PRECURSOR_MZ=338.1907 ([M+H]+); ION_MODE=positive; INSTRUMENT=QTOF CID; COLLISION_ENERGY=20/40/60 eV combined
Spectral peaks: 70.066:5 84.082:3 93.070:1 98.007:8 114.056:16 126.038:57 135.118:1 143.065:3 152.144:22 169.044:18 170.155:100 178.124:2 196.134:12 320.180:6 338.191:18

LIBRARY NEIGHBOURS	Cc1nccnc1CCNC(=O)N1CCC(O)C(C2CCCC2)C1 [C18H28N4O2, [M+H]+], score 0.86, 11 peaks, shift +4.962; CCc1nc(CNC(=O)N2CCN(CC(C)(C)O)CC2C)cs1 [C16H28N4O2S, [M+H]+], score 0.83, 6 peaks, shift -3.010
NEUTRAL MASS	337.1824
FORMULA	C17H27N3O2S
PRECURSOR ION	C17H28N3O2S+
FRAGMENTS	196.134 C11H18NO2+; 170.155 C10H20NO+; 169.044 C7H9N2OS+; 152.144 C10H18N+; 126.038 C6H8NS+
DIAGNOSTIC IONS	70.066 = pyrrolinium (proline/pyrrolidine immonium)
SMILES	CCC(NC(=O)N1CCCC1C1CCCCC1O)c1nccs1
NAME	2-(2-hydroxycyclohexyl)-N-[1-(1,3-thiazol-2-yl)propyl]pyrrolidine-1-carboxamide
